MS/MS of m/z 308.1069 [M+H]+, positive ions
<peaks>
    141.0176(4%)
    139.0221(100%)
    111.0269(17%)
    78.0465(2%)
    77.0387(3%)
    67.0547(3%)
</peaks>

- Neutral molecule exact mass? 307.0991
- Formulas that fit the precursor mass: C14H17N3O3S (+1.8 ppm), C9H12F3N7O2 (-2.7 ppm), C10H21F3NO2PS (+4.4 ppm), C14H20ClF2NS (+7.6 ppm); 46 CHNOPSFCl formulas within 10 ppm
- what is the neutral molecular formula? C14H17N3O3S
- Fragment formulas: 139.0221 C7H7OS+, 111.0269 C6H7S+
- Inferred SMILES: Cc1noc(C2CC(O)CN2C(=O)c2cc(C)sc2C)n1
- MS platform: Bruker timsTOF Pro 2
- Which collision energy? 40 eV
- CCS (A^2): 168.8
